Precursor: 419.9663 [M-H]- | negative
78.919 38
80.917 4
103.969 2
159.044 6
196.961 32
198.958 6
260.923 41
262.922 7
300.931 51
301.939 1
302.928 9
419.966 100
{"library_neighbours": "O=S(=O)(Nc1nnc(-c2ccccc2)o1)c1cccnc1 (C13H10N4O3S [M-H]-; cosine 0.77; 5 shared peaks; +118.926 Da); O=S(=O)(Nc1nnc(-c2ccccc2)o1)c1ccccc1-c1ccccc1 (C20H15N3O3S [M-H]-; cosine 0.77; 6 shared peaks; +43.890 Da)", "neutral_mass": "420.9732", "formula": "C16H12BrN3O4S", "fragments": "260.923 C8H6BrO3S-; 196.961 C8H6BrO-; 78.919 Br-", "diagnostic_ions": "78.919 = bromide", "groups": "sulfonamide; benzene ring; aryl bromide", "smiles": "O=S(=O)(Nc1nnc(-c2ccccc2)o1)c1cc(Br)cc2c1OCC2", "instrument": "Bruker timsTOF Pro 2", "collision_energy": "20/40/60 eV combined", "ccs": "186.2"}
